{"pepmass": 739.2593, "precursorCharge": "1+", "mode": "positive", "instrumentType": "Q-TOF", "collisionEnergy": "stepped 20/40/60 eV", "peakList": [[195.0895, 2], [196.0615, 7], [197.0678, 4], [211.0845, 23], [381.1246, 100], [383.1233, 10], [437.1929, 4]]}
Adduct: [2M+Na]+
Neutral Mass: 358.1351
Formula: C19H22N2O3S
Fragments: 381.1246 C19H22N2NaO3S+; 211.0845 C11H12N2NaO+; 197.0678 C10H10N2NaO+
Smiles: CCc1ccc(S(=O)(=O)N2CCCc3cccc(NC(C)=O)c32)cc1
